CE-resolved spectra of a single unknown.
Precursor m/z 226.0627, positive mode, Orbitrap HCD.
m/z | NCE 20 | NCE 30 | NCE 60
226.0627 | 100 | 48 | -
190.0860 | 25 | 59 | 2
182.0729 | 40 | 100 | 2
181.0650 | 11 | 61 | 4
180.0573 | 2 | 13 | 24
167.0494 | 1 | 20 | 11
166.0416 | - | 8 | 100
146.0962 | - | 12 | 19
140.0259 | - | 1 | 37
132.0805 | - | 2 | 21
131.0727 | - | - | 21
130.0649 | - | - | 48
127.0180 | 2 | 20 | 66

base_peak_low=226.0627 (C11H13ClNO2+); base_peak_high=166.0416 (C9H9ClN+)
1. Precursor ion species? [M+H]+
2. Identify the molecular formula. C11H12ClNO2
3. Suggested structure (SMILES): CC1(C)C(C(=O)O)C1c1ccncc1Cl
